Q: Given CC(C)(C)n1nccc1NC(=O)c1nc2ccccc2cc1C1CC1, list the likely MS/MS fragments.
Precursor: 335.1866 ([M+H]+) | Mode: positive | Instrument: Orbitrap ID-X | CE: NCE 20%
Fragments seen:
168.0807 17 C12H10N+
186.0912 17
196.0756 6 C13H10NO+
214.0862 33
261.1130 3 C16H13N4+
279.1241 100 C16H15N4O+
